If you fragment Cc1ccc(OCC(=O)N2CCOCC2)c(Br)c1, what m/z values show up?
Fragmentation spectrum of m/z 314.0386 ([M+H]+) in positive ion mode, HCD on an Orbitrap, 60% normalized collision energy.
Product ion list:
42.0336=8% C2H4N+
43.0176=7% C2H3O+
43.0414=8% C2H5N+
44.0492=78% C2H6N+
56.0491=65% C3H6N+
57.0569=52% C3H7N+
58.0647=14% C3H8N+
68.0490=11% C4H6N+
70.0647=20% C4H8N+
72.0439=100% C3H6NO+
86.0595=58% C4H8NO+
87.0674=27% C4H9NO+
88.0752=26% C4H10NO+
91.0537=15% C7H7+
92.0615=38% C7H8+
100.0751=73% C5H10NO+
114.0544=15% C5H8NO2+
120.0565=16% C8H8O+
198.9747=26% C8H8BrO+
